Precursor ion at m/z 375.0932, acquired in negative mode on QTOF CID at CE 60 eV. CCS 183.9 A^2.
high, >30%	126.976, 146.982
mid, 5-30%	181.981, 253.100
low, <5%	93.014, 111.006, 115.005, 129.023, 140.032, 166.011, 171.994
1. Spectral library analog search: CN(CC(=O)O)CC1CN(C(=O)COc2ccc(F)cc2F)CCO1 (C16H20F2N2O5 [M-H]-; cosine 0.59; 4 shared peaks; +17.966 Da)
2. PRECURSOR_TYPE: [M+HCOO]-
3. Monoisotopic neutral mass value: 330.0947
4. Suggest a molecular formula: C15H17ClF2N2O2
5. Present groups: urea, benzene ring, aryl fluoride, aryl chloride
6. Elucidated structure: O=C(NCc1cc(F)c(Cl)cc1F)NC1CC12CCOCC2
7. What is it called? 1-[(4-chloro-2,5-difluorophenyl)methyl]-3-{6-oxaspiro[2.5]octan-1-yl}urea
